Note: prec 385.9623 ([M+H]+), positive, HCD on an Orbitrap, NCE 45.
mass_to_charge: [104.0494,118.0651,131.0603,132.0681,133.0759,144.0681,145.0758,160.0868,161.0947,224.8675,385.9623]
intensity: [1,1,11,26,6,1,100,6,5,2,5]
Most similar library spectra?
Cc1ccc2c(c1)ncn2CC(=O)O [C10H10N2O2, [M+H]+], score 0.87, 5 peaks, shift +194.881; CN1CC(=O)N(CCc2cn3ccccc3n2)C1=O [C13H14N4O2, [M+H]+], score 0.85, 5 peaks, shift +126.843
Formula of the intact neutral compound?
C13H12BrN3O2S2
Label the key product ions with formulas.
160.0868 C9H10N3+, 145.0758 C9H9N2+, 133.0759 C8H9N2+, 132.0681 C8H8N2+, 131.0603 C8H7N2+
Inferred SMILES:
O=S(=O)(NCCc1c[nH]c2ncccc12)c1ccc(Br)s1
Which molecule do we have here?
5-BROMO-N-(2-{1H-PYRROLO[2,3-B]PYRIDIN-3-YL}ETHYL)THIOPHENE-2-SULFONAMIDE
